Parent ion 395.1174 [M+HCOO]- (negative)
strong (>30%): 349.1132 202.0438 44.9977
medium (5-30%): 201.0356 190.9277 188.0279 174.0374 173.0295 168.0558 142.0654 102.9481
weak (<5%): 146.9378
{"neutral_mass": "350.1201", "formula": "C19H18N4OS", "fragments": "202.0438 C10H8N3S-, 188.0279 C9H6N3S-, 174.0374 C10H8NS-", "smiles": "Cc1ccc(CNC(=O)CSc2ccc(-c3ccncc3)nn2)cc1", "instrument": "Orbitrap ID-X", "collision_energy": "merged NCE 15/20/60"}
